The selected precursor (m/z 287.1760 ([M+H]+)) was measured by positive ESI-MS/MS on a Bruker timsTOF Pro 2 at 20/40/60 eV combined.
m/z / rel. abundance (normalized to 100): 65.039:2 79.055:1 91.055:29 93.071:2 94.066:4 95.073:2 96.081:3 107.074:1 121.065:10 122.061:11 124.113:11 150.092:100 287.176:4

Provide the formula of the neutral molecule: C17H22N2O2. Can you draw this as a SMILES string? c1(C)cc(C(=O)NCc2ccccc2OC)c(C)n1CC.
